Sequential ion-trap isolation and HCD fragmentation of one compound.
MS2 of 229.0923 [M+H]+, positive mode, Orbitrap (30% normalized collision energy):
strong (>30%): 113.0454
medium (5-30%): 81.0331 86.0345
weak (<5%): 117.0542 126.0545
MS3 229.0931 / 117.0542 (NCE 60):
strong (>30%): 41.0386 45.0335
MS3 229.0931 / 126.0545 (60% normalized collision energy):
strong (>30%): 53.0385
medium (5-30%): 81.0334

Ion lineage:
C8H13N4O4+, minus C3H4N4O gives C5H9O3+
1. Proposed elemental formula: C8H12N4O4
2. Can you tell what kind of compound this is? Organoheterocyclic compounds > Triazines > Triazinones
3. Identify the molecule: Decitabine
4. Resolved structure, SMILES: Nc1ncn(C2CC(O)C(CO)O2)c(=O)n1
